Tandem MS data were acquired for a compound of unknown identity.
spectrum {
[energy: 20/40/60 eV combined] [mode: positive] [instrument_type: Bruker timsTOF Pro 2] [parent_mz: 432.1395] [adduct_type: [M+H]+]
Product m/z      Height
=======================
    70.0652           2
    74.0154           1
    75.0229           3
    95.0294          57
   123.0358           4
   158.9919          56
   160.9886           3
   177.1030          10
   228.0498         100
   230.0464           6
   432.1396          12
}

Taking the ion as [M+H]+, the neutral mass is 432.1395 - 1.0073 = 431.1322 Da.
211 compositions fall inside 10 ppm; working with C21H22FN3O4S (+1.7 ppm; RDBE 12).
Fragment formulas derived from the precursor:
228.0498 C10H11FNO2S+, loss of C11H12N2O2
158.9919 C6H4FO2S+, loss of C15H19N3O2
95.0294 C6H4F+, loss of C15H19N3O4S
Proposed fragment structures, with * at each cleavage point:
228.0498 *C1CCCN1S(=O)(=O)c1ccc(F)cc1
158.9919 *S(=O)(=O)c1ccc(F)cc1
95.0294 *c1ccc(F)cc1
Which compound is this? 1-(4-fluorobenzenesulfonyl)-N-[3-(2-oxopyrrolidin-1-yl)phenyl]pyrrolidine-2-carboxamide, C21H22FN3O4S, SMILES O=C(Nc1cccc(N2CCCC2=O)c1)C1CCCN1S(=O)(=O)c1ccc(F)cc1.
